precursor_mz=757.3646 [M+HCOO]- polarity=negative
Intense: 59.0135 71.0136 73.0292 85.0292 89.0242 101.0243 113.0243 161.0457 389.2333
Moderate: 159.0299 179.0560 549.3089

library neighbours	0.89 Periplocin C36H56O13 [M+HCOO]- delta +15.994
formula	C36H56O14
precursor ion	C37H57O16-
fragments	161.0457 C6H9O5-, 101.0243 C4H5O3-, 71.0136 C3H3O2-
diagnostic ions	113.0243 = hexuronic-acid or hexose ring fragment; 59.0135 = acetate or sugar cross-ring ion
class	Steroids and steroid derivatives / Steroid lactones
smiles	COC1C(O)C(C)OC(OC2C(CO)OC(OC3CC(O)C4(C)C(CCC5C4CCC4(C)C(C6=CC(=O)OC6)CCC54O)C3)C(O)C2O)C1O
instrument	Orbitrap ID-X
collision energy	NCE 30%
